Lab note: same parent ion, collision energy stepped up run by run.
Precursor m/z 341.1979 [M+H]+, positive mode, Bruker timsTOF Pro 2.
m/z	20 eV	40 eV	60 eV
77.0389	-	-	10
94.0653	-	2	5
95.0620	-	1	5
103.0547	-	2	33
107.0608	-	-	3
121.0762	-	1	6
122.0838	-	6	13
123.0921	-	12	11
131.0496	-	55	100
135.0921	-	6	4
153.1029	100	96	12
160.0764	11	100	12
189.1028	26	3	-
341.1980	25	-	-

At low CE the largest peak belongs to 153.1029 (C8H13N2O+); by high CE, 131.0496 (C9H7O+) is largest.
1. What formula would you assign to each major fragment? 189.1028 C11H13N2O+; 160.0764 C10H10NO+; 153.1029 C8H13N2O+; 131.0496 C9H7O+; 123.0921 C7H11N2+; 122.0838 C7H10N2+; 103.0547 C8H7+; 77.0389 C6H5+
2. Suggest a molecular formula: C19H24N4O2
3. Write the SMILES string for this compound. C1(CNCc2ccc3c(c2)C(=O)NCC3)CCOC1c1ccnn1C
